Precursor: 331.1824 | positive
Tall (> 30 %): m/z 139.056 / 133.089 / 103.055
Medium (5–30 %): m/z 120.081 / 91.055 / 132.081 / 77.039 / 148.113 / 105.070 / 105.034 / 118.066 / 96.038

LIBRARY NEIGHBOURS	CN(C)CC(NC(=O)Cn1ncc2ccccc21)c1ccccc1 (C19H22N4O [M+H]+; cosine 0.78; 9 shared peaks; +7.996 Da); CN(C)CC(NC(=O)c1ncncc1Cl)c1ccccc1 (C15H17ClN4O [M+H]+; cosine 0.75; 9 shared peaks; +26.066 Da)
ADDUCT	[M+H]+
NEUTRAL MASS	330.1744
FORMULA	C19H23FN2O2
DIAGNOSTIC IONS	91.055 = benzyl/tropylium
SMILES	COc1ccc(CC(=O)NC(CN(C)C)c2ccccc2)cc1F
INSTRUMENT	Bruker timsTOF Pro 2
COLLISION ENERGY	60 eV
CCS	179.3
